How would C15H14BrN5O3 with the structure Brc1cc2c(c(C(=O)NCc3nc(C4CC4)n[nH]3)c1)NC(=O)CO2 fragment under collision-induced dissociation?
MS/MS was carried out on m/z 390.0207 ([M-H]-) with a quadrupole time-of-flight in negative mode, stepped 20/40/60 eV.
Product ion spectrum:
major (over 30%):
197.956, 225.951, 268.957, 390.021
moderate (5 to 30%):
78.919
minor (up to 5%):
195.940
